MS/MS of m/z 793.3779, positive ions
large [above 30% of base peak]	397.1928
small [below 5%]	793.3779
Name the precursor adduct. [2M+H]+. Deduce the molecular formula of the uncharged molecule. C23H25FN2O3. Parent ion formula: C46H51F2N4O6+. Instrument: Bruker timsTOF Pro 2. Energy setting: 20 eV. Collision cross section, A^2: 278.2.
